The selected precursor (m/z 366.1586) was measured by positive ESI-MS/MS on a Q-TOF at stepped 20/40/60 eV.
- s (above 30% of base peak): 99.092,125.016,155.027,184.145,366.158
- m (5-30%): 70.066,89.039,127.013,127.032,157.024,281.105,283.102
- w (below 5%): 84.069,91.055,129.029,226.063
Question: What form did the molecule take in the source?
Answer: [M+H]+
Question: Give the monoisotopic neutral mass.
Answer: 365.1506
Question: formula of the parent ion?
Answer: C18H25ClN3O3+
Question: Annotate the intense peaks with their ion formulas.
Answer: 281.105 C14H18ClN2O2+, 184.145 C9H18N3O+, 155.027 C8H8ClO+, 125.016 C7H6Cl+, 99.092 C5H11N2+
Question: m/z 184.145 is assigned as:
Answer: C9H18N3O+
Question: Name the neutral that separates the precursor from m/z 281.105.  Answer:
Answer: C4H7NO
Question: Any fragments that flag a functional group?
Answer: 125.016 = chlorobenzyl; 91.055 = benzyl/tropylium
Question: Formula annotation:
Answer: C18H24ClN3O3
Question: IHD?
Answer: 8
Question: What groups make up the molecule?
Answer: amide; methoxy; tertiary amine; benzene ring; piperazine; aryl chloride
Question: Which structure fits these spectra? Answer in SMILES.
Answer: COc1ccc(Cl)cc1CC(=O)N1CCN(CC(=O)NC2CC2)CC1
